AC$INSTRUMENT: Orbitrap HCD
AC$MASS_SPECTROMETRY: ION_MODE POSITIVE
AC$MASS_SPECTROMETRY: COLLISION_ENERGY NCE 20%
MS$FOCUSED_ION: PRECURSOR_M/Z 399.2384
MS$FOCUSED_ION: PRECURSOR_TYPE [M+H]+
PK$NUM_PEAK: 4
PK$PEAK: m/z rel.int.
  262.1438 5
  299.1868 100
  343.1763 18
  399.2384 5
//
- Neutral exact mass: 398.2318
- Best-fit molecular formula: C22H30N4O3
- Enter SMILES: CC(C)(C)OC(=O)N1CCCC(C(=O)N2CCC(n3cnc4ccccc43)C2)C1
